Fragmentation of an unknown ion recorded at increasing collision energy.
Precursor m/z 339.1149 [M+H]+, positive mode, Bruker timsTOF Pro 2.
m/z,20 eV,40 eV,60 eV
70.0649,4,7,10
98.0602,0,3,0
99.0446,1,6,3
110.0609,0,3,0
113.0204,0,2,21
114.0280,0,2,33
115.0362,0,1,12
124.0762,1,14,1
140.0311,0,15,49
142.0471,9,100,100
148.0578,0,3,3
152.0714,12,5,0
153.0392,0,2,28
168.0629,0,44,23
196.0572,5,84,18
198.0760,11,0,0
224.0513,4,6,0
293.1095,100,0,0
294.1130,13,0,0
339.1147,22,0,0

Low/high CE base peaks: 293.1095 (C15H15F2N2O2+) / 142.0471 (C7H6F2N+).
formula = C16H16F2N2O4
smiles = O=C(NC1(C(=O)O)CCC1)C1CC(=O)N(c2cc(F)cc(F)c2)C1
